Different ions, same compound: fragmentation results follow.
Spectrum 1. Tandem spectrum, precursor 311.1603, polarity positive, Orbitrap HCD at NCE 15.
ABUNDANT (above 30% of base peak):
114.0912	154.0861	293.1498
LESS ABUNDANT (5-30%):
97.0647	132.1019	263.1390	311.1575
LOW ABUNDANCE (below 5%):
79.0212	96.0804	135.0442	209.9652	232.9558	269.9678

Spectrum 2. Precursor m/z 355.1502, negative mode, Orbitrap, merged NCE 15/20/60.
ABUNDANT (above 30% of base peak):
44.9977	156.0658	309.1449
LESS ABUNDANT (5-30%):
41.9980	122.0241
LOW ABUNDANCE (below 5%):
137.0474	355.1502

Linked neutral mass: 310.1530 from 311.1603 as [M+H]+; 310.1520 from 355.1502 as [M+HCOO]-
Neutral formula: C15H22N2O5. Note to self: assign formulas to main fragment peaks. from the [M+HCOO]- precursor, 309.1449 C15H21N2O5-, 156.0658 C7H10NO3-, 137.0474 C7H7NO2-, 41.9980 CNO-. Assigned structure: COc1ccc(NC(=O)NCC2(O)CCOCC2)c(OC)c1.
